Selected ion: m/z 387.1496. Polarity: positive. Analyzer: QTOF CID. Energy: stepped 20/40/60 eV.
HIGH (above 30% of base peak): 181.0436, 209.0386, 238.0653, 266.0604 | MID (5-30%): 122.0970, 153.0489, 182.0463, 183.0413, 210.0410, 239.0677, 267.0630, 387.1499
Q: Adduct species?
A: [M+H]+
Q: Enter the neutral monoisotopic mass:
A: 386.1413
Q: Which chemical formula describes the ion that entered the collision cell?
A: C19H23N4O3S+
Q: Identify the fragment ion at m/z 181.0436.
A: C8H9N2OS+
Q: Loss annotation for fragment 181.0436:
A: C11H14N2O2
Q: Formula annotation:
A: C19H22N4O3S
Q: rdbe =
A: 11
Q: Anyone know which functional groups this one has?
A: amide; lactam; benzene ring; thiazole
Q: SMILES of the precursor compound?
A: CCc1ccccc1NC(=O)CNC(=O)Cc1csc(N2CCCC2=O)n1
